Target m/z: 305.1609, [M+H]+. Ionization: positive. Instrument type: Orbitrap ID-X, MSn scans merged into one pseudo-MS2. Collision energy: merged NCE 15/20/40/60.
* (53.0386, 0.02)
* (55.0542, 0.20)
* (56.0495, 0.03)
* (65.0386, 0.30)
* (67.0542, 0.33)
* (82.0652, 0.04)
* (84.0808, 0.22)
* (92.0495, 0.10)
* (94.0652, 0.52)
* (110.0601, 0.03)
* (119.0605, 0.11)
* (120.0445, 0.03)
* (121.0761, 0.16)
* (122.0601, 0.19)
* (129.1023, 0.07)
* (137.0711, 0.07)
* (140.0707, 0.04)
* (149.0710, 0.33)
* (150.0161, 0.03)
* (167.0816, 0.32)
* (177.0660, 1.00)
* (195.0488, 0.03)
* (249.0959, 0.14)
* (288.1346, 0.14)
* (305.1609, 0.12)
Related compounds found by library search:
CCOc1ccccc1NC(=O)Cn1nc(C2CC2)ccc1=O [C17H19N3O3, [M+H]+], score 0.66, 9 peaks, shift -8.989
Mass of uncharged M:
304.1535
Predicted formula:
C15H20N4O3
Fragmentation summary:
177.0660 C9H9N2O2+; 149.0710 C8H9N2O+; 94.0652 C6H8N+
Top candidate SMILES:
O=c1c2c(ncn1CC(=O)N1CCCCC1C(N)=O)CCC2
